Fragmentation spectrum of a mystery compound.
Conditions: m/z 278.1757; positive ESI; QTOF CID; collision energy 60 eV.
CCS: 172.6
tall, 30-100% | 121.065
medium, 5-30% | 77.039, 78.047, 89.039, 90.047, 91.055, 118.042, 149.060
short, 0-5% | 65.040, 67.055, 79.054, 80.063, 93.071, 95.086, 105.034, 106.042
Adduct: [M+H]+
Formula: C16H23NO3
Smiles: COC(=O)c1ccc(CNC2CCCC2(C)CO)cc1
